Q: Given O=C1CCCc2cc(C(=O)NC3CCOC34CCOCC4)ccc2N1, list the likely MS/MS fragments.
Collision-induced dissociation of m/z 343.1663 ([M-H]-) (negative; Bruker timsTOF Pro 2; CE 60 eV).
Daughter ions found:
| m/z | rel. int. | ion |
|---|---|---|
| 116.050 | 12 | C8H6N- |
| 118.066 | 16 | C8H8N- |
| 142.067 | 2 | C10H8N- |
| 160.077 | 100 | C10H10NO- |
| 170.061 | 2 | C11H8NO- |
| 202.088 | 4 | C12H12NO2- |
| 281.127 | 4 |  |
| 299.141 | 3 | C17H19N2O3- |
Collision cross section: 196.8
